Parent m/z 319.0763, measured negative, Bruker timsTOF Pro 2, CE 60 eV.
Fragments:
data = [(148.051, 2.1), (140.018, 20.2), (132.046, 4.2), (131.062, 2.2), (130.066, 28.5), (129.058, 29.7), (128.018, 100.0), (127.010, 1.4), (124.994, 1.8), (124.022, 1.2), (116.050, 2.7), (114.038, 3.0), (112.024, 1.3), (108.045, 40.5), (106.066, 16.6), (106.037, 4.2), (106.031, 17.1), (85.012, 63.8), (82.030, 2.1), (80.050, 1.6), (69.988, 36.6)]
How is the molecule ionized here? [M-H]-. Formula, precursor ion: C15H15N2O4S-. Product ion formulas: 130.066 C9H8N-; 129.058 C9H7N-; 128.018 C5H6NOS-. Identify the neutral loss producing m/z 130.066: C6H7NO4S. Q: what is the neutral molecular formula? C15H16N2O4S. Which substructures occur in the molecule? carboxylic acid, amide, benzene ring, thiazole. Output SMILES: Cc1sc(=O)n(CC(=O)Nc2ccccc2CC(=O)O)c1C.
